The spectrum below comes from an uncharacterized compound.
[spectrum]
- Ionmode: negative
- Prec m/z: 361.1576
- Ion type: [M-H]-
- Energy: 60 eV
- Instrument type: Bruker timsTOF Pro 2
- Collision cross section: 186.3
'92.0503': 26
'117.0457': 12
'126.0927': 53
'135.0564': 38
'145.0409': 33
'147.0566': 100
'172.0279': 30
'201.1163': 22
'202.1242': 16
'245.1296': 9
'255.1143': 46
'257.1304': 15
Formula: C19H23FN2O4
Smiles: O=C(Nc1cccc(C(=O)N2CCC(F)(C(=O)O)C2)c1)C1CCCCC1
